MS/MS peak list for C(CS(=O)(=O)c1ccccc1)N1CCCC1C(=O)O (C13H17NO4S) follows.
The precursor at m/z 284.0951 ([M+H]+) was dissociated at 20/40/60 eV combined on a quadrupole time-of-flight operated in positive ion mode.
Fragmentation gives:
284.096 299 C13H18NO4S+
238.091 999 C12H16NO2S+
142.087 33 C7H12NO2+
141.001 25 C6H5O2S+
128.071 64 C6H10NO2+
100.076 105 C5H10NO+
96.081 449 C6H10N+
82.065 54 C5H8N+
77.039 56 C6H5+
70.065 109 C4H8N+
68.050 37 C4H6N+
Collision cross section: 160.2
